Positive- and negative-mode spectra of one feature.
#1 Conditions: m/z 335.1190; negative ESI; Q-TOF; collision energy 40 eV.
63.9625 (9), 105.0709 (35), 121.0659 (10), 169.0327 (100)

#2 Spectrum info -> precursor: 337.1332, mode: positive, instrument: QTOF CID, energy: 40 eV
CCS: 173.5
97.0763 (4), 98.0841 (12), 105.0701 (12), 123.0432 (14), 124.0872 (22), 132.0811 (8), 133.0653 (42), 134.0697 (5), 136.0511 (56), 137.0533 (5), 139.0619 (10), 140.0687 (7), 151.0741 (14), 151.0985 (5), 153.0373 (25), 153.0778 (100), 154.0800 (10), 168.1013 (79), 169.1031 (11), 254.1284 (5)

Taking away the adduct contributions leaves 336.1263 from 335.1190 as [M-H]-, 336.1259 from 337.1332 as [M+H]+.
Formula	C15H20N4O3S
Fragments	from the [M+H]+ precursor, 153.0778 C6H9N4O+; 153.0373 C8H9OS+; 136.0511 C6H6N3O+; 124.0872 C6H10N3+; 105.0701 C8H9+
Smiles	c1(NS(=O)(=O)c2cccc(CC)c2)c(C(C)C)n[nH]c1C(N)=O
